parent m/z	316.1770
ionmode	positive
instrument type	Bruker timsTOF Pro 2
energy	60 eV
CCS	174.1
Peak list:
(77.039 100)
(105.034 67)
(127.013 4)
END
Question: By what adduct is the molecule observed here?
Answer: [M+H]+
Question: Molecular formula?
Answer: C16H21N5O2
Question: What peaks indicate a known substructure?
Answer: 105.034 = benzoyl, 77.039 = phenyl
Question: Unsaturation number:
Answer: 9
Question: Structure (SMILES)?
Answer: CN(Cc1nnn(CCC2CCCO2)n1)C(=O)c1ccccc1
